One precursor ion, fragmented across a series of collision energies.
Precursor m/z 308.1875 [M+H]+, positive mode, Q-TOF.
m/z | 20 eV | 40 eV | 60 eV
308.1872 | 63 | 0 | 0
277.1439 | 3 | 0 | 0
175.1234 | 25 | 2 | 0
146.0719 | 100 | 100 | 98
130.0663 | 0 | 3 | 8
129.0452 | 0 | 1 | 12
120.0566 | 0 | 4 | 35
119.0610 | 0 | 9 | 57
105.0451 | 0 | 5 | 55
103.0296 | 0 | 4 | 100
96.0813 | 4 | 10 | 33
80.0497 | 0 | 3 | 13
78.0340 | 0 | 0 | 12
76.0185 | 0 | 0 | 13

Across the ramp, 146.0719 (C8H8N3+) is the base peak at the low end and 103.0296 (C6H3N2+) at the high end.
FORMULA: C18H21N5
SMILES: CN(CC1CCN(C)C1c1cccnc1)c1ccc(C#N)cn1
